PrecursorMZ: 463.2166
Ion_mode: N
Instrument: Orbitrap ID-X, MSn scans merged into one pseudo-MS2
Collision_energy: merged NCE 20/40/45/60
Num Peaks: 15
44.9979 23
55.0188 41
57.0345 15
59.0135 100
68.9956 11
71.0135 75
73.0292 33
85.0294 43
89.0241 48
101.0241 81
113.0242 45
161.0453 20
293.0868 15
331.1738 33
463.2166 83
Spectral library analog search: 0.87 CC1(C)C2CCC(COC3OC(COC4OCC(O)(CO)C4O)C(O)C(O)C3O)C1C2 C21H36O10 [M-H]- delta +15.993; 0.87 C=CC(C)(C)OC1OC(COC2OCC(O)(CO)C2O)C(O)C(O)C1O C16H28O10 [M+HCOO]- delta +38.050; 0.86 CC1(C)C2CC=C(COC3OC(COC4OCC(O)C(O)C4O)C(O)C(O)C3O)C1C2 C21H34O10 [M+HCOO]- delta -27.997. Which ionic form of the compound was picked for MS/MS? [M-H]-. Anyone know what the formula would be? C21H36O11. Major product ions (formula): 331.1738 C16H27O7-, 113.0242 C5H5O3-, 101.0241 C4H5O3-, 89.0241 C3H5O3-, 85.0294 C4H5O2-, 71.0135 C3H3O2-, 59.0135 C2H3O2-, 55.0188 C3H3O-. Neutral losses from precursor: C5H8O4 (an anhydropentose) to 331.1738. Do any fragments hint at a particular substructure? 113.0242 = hexuronic-acid or hexose ring fragment, 59.0135 = acetate or sugar cross-ring ion. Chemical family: Organic oxygen compounds > Organooxygen compounds > Carbohydrates and carbohydrate conjugates. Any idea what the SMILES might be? O1C(COC2OCC(O)(CO)C2O)C(O)C(O)C(O)C1OC1CC2(C)CCC1C(C)(C)O2.
